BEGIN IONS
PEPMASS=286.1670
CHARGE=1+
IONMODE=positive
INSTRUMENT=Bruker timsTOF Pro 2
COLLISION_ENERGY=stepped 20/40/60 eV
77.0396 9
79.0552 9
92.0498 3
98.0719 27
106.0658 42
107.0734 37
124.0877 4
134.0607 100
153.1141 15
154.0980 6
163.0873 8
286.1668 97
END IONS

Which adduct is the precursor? [M+H]+
Molecule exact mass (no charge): 285.1590
Annotated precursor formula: C15H20N5O+
What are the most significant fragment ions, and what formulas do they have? 153.1141 C7H13N4+; 134.0607 C8H8NO+; 107.0734 C7H9N+; 106.0658 C7H8N+; 98.0719 C4H8N3+
Propose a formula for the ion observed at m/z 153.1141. C7H13N4+
To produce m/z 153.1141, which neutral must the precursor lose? C8H7NO
Best-fit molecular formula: C15H19N5O
Compute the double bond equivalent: 9
Functional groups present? amide, pyridine
Tentative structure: Cc1ccc(CC(=O)N2CC(n3nc(C)nc3C)C2)cn1
